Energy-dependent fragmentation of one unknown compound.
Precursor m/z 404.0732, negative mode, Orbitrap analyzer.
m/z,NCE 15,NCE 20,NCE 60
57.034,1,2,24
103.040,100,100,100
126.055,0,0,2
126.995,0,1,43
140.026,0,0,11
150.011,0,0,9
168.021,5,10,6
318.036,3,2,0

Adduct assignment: [M-H]-. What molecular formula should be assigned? C20H20ClNO4S. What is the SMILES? s1ccc(-c2ccc(C(O)CNC(=O)C(C)(C)Oc3ccc(Cl)cc3)o2)c1.
